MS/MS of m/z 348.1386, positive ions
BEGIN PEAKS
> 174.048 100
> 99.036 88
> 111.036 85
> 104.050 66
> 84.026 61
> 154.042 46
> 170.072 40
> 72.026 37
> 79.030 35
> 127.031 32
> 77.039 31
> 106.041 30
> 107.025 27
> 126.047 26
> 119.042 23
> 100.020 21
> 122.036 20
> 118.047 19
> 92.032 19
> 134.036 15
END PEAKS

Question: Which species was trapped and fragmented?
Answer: [M+H]+
Question: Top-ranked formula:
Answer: C15H15F2N7O
Question: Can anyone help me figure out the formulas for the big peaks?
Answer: 174.048 C6H6F2N3O+, 170.072 C7H9FN3O+, 154.042 C6H5FN3O+
Question: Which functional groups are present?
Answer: amide; benzene ring; pyrazole
Question: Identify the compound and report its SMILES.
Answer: CC(C(=O)Nc1cnn(CC(F)F)c1)n1nnc(-c2ccccc2)n1
Question: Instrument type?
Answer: Bruker timsTOF Pro 2
Question: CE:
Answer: 60 eV
Question: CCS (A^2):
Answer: 190.1
